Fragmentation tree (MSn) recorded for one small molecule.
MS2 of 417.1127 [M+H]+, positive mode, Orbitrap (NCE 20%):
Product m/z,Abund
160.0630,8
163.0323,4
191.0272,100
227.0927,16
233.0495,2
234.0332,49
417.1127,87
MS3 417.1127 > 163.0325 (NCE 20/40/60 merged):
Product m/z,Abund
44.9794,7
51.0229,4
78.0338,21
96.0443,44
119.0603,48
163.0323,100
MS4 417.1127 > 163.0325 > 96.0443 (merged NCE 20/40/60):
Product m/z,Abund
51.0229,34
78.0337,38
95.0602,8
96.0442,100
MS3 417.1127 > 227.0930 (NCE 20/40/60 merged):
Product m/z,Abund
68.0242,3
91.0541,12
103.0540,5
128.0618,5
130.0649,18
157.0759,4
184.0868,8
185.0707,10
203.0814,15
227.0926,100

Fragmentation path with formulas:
C21H17N6O2S+ -(C13H10N4O2)-> C8H7N2S+
C21H17N6O2S+ -(C9H6N2OS)-> C12H11N4O+
1. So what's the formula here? C21H16N6O2S
2. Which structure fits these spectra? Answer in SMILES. [nH]1nc(SCc2cc(=O)n3ccccc3n2)n2nc(-c3ccc(C)cc3)cc2c1=O
